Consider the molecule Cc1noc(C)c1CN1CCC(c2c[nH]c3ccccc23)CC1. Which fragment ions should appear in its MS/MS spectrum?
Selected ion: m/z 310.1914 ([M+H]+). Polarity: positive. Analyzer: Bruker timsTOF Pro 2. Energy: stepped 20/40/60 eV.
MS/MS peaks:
68.0502 [342]
84.0814 [244]
110.0605 [999]
144.0812 [34]
199.1234 [49]
201.1390 [865]
227.1186 [40]
310.1919 [667]
